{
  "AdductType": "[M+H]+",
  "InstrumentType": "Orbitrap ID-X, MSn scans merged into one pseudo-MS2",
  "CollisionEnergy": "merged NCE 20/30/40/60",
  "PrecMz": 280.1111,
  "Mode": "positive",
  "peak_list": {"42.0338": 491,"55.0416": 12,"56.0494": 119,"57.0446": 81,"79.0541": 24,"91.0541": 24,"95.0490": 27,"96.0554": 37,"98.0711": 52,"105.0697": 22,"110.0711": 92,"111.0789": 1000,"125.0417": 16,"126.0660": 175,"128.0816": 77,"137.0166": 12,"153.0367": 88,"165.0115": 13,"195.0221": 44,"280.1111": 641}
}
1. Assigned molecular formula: C13H17N3O2S
2. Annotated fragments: 153.0367 C8H9OS+; 111.0789 C5H9N3+; 110.0711 C5H8N3+; 98.0711 C4H8N3+; 96.0554 C4H6N3+
3. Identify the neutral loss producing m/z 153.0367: C5H9N3O
4. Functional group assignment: sulfone; benzene ring
5. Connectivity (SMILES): Cc1ccc(S(=O)(=O)Cc2nnc(C)n2C)cc1C
